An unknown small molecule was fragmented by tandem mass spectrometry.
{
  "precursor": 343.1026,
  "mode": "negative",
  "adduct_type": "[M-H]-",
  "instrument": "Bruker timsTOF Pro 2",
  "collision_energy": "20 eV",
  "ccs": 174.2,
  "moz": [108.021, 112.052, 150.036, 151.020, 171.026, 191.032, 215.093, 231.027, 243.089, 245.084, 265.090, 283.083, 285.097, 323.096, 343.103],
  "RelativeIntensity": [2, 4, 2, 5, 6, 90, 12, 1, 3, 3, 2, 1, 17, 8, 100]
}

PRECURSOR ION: C14H14F3N4O3-
FRAGMENTS: 323.096 C14H13F2N4O3-, 285.097 C12H12F3N4O-, 215.093 C11H11N4O-, 191.032 C8H6F3O2-, 151.020 C8H4FO2-
NEUTRAL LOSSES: FH (hydrogen fluoride) to 323.096
FORMULA: C14H15F3N4O3
RDBE: 8
GROUPS: amide, benzene ring, trifluoromethyl
SMILES: Cc1nc(NC(=O)COc2ccccc2OCC(F)(F)F)n(C)n1
